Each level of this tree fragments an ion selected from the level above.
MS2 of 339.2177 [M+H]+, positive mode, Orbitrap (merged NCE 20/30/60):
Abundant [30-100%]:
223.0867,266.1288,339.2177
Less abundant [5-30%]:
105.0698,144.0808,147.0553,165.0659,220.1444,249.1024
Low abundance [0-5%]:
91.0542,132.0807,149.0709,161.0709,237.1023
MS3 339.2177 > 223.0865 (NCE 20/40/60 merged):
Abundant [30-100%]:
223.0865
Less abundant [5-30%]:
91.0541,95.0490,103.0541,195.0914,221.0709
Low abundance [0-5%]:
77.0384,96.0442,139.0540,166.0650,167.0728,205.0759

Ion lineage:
C20H27N4O+ -(C6H16N2)-> C14H11N2O+
1. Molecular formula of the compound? C20H26N4O
2. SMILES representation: c1ccc(C2CN(c3ncccc3C(=O)N(CC)CC)CCN2)cc1
3. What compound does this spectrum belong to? N,N-DIETHYL-2-(3-PHENYLPIPERAZIN-1-YL)PYRIDINE-3-CARBOXAMIDE
